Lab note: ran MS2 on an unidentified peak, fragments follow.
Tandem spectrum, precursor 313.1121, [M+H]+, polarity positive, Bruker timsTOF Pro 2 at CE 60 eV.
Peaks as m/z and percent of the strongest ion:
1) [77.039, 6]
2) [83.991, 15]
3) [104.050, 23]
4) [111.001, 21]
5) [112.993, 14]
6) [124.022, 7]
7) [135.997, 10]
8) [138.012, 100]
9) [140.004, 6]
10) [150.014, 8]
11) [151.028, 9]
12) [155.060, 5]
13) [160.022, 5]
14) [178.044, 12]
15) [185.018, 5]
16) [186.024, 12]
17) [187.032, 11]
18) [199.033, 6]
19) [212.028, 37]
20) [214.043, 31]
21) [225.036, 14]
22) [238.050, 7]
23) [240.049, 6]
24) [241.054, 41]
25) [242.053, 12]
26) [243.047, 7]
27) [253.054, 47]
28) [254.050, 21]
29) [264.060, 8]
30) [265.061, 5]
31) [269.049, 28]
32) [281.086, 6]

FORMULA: C16H16N4OS
NAME: (3S)-3-methoxy-1-{3-phenyl-[1,2]thiazolo[4,5-d]pyrimidin-7-yl}pyrrolidine
SMILES: c1(-c2nsc3c(N4CCC(OC)C4)ncnc23)ccccc1
